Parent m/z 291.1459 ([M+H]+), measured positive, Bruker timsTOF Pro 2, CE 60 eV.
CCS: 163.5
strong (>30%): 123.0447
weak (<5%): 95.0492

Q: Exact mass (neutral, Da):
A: 290.1379
Q: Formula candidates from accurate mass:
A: C14H18N4O3 (+2.5 ppm), C13H23ClN2O3 (-3.8 ppm), C11H22ClF3N2O (+4.6 ppm); 19 CHNOPSFCl formulas within 10 ppm
Q: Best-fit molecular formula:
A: C14H18N4O3
Q: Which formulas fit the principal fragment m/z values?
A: 123.0447 C7H7O2+
Q: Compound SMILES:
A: Cc1coc(C)c1C(=O)N1CCC(O)(Cn2ccnn2)C1
